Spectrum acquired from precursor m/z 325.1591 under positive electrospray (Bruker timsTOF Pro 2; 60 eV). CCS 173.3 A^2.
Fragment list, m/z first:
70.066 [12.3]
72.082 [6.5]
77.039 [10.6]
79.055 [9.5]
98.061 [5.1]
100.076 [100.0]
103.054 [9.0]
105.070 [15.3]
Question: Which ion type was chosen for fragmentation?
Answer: [M+H]+
Question: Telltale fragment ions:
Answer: 100.076 = methylene-morpholinium, 77.039 = phenyl
Question: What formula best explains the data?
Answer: C16H24N2O3S
Question: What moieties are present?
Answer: tertiary amine; sulfonamide; benzene ring; morpholine
Question: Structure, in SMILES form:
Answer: CCc1ccccc1S(=O)(=O)N1CC(CN2CCOCC2)C1
